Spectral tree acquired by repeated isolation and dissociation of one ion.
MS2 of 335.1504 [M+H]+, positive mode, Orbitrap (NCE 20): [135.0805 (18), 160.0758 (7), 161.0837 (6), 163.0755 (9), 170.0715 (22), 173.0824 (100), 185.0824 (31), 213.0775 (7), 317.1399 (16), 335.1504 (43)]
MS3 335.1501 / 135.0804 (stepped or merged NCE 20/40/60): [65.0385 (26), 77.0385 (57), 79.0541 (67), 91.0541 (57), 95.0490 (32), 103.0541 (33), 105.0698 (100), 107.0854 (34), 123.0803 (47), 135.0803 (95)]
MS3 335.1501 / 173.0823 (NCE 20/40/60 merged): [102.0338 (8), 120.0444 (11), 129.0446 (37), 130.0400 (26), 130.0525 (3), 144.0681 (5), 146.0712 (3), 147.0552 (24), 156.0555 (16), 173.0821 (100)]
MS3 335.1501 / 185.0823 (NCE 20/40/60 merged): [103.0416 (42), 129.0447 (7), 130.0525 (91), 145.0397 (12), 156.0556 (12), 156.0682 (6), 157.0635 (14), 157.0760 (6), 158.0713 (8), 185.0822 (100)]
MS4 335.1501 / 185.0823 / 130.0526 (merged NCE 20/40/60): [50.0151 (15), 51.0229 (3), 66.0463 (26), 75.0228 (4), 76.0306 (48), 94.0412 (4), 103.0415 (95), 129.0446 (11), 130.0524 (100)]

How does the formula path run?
C19H19N4O2+, minus C10H8N4O gives C9H11O+
C19H19N4O2+, minus C10H10O2 gives C9H9N4+
C19H19N4O2+, minus C9H10O2 gives C10H9N4+, minus C2H3N2 gives C8H6N2+
Question: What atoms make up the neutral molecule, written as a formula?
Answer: C19H18N4O2
Question: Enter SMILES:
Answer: Cc1cc(C)cc(OCC(=O)NN=Cc2cnc3ccccc3n2)c1
